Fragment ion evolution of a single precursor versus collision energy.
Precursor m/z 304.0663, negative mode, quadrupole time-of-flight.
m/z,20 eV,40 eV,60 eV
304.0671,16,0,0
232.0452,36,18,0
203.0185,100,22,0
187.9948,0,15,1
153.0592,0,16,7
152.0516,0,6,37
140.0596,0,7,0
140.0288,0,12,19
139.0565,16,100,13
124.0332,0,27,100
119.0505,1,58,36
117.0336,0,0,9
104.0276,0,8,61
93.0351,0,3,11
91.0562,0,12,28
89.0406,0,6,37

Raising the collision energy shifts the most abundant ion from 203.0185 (C8H8FO3S-) to 124.0332 (C7H5FO-).
1. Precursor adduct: [M-H]-
2. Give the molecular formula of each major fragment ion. 232.0452 C9H11FNO3S-; 203.0185 C8H8FO3S-; 187.9948 C7H5FO3S-; 139.0565 C8H8FO-; 124.0332 C7H5FO-; 119.0505 C8H7O-
3. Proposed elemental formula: C12H16FNO5S
4. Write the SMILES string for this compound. COc1ccc(S(=O)(=O)N(C)C(C)C(=O)O)c(C)c1F
5. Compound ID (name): 2-(N-methyl-3-fluoro-4-methoxy-2-methylbenzenesulfonamido)propanoic acid
